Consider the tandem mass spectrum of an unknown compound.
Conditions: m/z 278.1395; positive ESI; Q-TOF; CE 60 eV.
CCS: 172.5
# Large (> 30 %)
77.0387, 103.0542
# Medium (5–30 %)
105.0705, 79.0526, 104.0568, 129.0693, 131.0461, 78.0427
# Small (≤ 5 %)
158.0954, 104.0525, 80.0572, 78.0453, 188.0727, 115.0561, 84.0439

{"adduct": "[M+H]+", "formula": "C15H19NO4", "smiles": "OC(=O)c1ccc(CCNC(=O)C2CC2OCC)cc1", "name": "4-{2-[(2-ethoxycyclopropyl)formamido]ethyl}benzoic acid"}
